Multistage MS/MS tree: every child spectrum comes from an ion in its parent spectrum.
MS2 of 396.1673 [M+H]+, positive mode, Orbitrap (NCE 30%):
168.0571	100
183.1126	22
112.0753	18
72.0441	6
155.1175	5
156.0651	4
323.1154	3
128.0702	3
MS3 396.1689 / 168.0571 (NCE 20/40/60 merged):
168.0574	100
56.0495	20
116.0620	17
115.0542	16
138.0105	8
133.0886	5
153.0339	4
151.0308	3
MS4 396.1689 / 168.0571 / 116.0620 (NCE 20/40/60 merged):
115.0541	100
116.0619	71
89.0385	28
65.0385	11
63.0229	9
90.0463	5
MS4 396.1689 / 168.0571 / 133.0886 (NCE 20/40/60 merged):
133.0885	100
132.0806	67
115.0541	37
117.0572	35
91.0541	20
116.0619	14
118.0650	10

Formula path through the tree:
C19H27ClN3O4+, minus C10H16N2O4 gives C9H11ClN+, minus ClH3N gives C9H8+
C19H27ClN3O4+, minus C10H16N2O4 gives C9H11ClN+, minus Cl gives C9H11N+
FORMULA: C19H26ClN3O4
SMILES: CCC(NC(=O)C1CCN(C(=O)N(C)C)CC1)(C(=O)O)c1ccc(Cl)cc1
